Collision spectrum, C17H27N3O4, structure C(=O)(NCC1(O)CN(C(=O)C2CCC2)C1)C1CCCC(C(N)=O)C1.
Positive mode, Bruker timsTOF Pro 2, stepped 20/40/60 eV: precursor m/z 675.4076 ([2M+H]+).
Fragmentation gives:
126.091 0.036, 154.087 0.049, 168.103 0.021, 221.128 0.106, 222.114 0.109, 321.181 0.395, 338.208 1.000
